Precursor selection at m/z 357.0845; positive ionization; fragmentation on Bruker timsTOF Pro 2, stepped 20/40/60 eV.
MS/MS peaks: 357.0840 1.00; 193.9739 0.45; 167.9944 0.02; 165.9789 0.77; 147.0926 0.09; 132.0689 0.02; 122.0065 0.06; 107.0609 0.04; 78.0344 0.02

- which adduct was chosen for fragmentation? [M+H]+
- State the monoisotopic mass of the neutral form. 356.0766
- Any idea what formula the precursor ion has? C17H17N4OS2+
- What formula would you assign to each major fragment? 193.9739 C8H4NOS2+; 165.9789 C7H4NS2+; 147.0926 C9H11N2+
- Assignment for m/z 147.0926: C9H11N2+
- What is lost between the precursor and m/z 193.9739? C9H13N3
- What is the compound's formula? C17H16N4OS2
- Groups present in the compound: amide, aniline nitrogen, pyridine, pyrrolidine, thiophene, thiazole
- What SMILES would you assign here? O=C(NC1CCN(c2ccccn2)C1)c1cnc(-c2ccsc2)s1
- Name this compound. N-[1-(pyridin-2-yl)pyrrolidin-3-yl]-2-(thiophen-3-yl)-1,3-thiazole-5-carboxamide
